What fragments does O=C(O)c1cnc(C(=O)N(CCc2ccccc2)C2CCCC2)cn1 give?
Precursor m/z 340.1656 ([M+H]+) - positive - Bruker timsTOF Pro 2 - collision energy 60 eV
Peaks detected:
(77.0390,40) C6H5+; (79.0547,36) C6H7+; (103.0546,34) C8H7+; (105.0703,100) C8H9+; (115.0545,2) C9H7+
CCS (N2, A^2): 179.3
